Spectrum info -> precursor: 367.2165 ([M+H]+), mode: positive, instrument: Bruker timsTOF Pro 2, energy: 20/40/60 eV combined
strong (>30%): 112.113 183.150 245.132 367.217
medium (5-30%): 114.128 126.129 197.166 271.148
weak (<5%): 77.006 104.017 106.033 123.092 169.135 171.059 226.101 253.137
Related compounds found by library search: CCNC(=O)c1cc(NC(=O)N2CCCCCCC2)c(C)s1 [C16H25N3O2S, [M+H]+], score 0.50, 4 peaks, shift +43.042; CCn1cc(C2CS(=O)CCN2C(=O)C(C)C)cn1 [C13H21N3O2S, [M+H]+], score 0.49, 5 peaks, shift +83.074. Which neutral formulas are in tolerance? C18H30N4O2S (+0.8 ppm), C26H26N2 (-1.0 ppm), C16H32FN2O4P (+2.3 ppm), C15H32Cl2N6 (+7.3 ppm), C15H34N4O2S2 (-8.5 ppm); 39 CHNOPSFCl formulas within 10 ppm. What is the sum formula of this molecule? C18H30N4O2S. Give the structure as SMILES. c1nn(CC)cc1C1CS(=O)CCN1CC(=O)N1C(C)CCCC1C.
